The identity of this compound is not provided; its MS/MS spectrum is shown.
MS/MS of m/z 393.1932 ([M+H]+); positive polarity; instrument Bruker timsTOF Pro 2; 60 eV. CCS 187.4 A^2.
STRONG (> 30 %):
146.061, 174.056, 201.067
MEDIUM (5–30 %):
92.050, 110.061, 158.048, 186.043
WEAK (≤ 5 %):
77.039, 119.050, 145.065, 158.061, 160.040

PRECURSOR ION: C22H25N4O3+
FORMULA: C22H24N4O3
GROUPS: amide, methoxy, benzene ring, pyridine, piperidine, pyrazole
SMILES: COc1ccc(-c2n[nH]cc2C(=O)N2CCC(Oc3ccc(C)cn3)CC2)cc1
NAME: 2-({1-[3-(4-methoxyphenyl)-1H-pyrazole-4-carbonyl]piperidin-4-yl}oxy)-5-methylpyridine
